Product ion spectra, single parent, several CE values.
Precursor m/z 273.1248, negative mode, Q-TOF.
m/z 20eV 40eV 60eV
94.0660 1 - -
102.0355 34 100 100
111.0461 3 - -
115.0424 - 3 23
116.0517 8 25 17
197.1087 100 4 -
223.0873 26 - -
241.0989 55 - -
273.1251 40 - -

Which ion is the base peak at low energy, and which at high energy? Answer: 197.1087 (C13H13N2-) and 102.0355 (C7H4N-), respectively.
{"adduct": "[M-H]-", "fragments": "241.0989 C14H13N2O2-, 223.0873 C14H11N2O-, 197.1087 C13H13N2-, 116.0517 C8H6N-, 115.0424 C8H5N-, 102.0355 C7H4N-", "formula": "C15H18N2O3", "smiles": "COCC1(C(=O)O)CCCN1Cc1ccc(C#N)cc1"}
